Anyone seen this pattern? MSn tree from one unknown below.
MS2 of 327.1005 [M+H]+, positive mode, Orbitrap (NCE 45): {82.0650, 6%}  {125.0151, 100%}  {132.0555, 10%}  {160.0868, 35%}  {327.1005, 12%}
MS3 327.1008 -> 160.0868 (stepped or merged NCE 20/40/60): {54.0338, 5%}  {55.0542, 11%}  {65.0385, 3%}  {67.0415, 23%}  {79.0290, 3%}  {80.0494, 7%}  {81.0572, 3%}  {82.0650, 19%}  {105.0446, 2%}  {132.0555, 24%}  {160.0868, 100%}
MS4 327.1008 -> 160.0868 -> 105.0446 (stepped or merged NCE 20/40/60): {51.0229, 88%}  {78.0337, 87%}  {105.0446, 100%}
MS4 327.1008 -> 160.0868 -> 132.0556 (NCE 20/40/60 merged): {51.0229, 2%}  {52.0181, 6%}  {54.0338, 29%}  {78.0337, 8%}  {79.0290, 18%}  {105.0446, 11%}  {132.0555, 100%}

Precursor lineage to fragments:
C17H16ClN4O+ -(C8H6ClNO)-> C9H10N3+ -(C3H5N)-> C6H5N2+
C17H16ClN4O+ -(C8H6ClNO)-> C9H10N3+ -(C2H4)-> C7H6N3+
Give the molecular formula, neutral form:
C17H15ClN4O
Propose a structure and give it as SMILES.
O=C(NCc1ccc(Cl)cc1)c1ccc2nc(C3CC3)cn2n1
